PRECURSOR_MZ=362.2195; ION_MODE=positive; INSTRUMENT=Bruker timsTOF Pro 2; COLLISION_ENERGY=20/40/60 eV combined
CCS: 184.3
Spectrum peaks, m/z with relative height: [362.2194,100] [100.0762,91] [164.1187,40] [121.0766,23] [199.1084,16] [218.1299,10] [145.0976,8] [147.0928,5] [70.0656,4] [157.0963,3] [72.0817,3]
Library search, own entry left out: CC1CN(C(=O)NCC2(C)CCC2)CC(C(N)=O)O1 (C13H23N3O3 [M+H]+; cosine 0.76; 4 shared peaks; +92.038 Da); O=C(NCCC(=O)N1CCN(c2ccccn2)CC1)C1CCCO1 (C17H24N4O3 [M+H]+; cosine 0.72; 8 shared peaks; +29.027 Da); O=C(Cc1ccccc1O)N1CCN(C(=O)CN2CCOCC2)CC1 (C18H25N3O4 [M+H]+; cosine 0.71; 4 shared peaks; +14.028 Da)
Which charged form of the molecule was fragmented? [M+H]+
Neutral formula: C18H27N5O3
Write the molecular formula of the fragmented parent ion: C18H28N5O3+
Peak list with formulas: 218.1299 C12H16N3O+; 199.1084 C9H15N2O3+; 164.1187 C9H14N3+; 121.0766 C7H9N2+; 100.0762 C5H10NO+
Which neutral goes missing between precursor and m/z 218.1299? C6H12N2O2
Putative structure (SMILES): CN1CCOC(C(=O)NCCC(=O)N2CCN(c3ccccn3)CC2)C1
Known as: 4-methyl-N-{3-oxo-3-[4-(pyridin-2-yl)piperazin-1-yl]propyl}morpholine-2-carboxamide
